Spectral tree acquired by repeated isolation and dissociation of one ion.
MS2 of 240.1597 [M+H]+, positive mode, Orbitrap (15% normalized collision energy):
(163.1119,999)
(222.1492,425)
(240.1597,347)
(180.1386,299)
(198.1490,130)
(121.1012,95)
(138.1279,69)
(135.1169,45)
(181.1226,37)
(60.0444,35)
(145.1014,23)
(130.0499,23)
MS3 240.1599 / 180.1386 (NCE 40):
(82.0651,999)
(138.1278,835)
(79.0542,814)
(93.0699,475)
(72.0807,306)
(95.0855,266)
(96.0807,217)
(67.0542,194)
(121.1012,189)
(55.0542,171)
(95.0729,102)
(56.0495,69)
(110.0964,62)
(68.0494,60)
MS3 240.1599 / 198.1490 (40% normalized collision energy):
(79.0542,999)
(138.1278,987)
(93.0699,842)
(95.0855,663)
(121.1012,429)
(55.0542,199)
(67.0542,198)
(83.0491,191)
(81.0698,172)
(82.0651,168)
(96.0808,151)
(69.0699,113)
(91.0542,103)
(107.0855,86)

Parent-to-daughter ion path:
C13H22NO3+, minus C2H4O2 gives C11H18NO+
C13H22NO3+, minus C2H2O gives C11H20NO2+
1. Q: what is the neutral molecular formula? C13H21NO3
2. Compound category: Carboxylic acids and derivatives / Amino acids, peptides, and analogues
3. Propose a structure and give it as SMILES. CCCC=CC=CCC(CC(=O)O)NC(C)=O
4. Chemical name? (5E,7E)-3-acetamidoundeca-5,7-dienoic acid
